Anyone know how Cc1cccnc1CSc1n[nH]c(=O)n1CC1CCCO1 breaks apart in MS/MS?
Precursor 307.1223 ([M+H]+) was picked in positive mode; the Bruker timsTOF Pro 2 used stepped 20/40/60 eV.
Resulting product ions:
77.039:2 79.055:3 92.050:4 106.066:25 107.073:100 138.038:13 190.085:2 223.065:4 307.123:67
